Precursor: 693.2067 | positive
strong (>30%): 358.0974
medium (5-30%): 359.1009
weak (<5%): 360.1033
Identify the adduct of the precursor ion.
[2M+Na]+
Determine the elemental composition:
C16H15F2N3O3
Which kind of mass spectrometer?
Bruker timsTOF Pro 2
Collision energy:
40 eV
CCS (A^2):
249.7
